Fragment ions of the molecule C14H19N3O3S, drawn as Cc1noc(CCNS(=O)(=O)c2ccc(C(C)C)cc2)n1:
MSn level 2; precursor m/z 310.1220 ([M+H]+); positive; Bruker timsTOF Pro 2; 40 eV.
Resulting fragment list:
Mass, INTENSITY
91.055, 100
119.086, 71
117.071, 17
147.092, 16
111.056, 7
103.055, 7
104.062, 6
79.054, 5
93.070, 5
77.039, 4
99.056, 4
183.048, 3
115.055, 3
CCS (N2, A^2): 173.9
